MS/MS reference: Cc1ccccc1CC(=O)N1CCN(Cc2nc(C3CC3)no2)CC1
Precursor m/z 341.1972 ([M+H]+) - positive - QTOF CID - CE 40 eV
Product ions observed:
70.066 9 C4H8N+
82.065 2 C5H8N+
84.068 3 C4H8N2+
99.092 100 C5H11N2+
105.070 71 C8H9+
176.108 11 C11H14NO+
202.123 6 C13H16NO+
231.150 28 C14H19N2O+
Collision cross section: 187.6
